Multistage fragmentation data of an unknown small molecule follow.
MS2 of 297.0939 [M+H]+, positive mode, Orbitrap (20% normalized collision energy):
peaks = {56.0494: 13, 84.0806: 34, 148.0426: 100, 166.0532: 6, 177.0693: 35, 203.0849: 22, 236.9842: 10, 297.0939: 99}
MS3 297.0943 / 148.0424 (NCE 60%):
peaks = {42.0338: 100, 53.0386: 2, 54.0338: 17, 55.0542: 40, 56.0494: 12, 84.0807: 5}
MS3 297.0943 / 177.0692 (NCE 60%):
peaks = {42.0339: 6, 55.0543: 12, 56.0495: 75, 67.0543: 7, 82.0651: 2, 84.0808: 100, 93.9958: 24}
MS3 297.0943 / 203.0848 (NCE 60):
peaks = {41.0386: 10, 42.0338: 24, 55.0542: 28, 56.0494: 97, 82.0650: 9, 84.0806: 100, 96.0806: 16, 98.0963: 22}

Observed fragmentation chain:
C10H21N2O4S2+, minus C5H11NO2S gives C5H10NO2S+
C10H21N2O4S2+, minus C4H8O2S gives C6H13N2O2S+
C10H21N2O4S2+, minus C2H6O2S gives C8H15N2O2S+
Formula: C10H20N2O4S2
Smiles: CCS(=O)(=O)C1CN(S(=O)(=O)N2CCCCC2)C1
